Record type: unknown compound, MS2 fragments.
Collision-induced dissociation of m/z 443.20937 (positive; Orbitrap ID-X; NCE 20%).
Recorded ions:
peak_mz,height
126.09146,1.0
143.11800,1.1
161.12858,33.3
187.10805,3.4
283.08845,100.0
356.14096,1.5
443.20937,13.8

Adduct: [M+H]+
Formula: C23H27FN4O4
Smiles: C(NC(=O)c1c(C)[nH]c(C=C2C(=O)Nc3ccc(F)cc32)c1C)C(O)CN1CCOCC1
